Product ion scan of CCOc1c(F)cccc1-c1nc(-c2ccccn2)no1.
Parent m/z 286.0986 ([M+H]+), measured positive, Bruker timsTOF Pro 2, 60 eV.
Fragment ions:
149.0403 44
139.0207 542
111.0245 274 C6H4FO+
110.0170 50
109.0454 47 C7H6F+
91.0547 61 C7H7+
83.0297 999 C5H4F+
78.0344 173
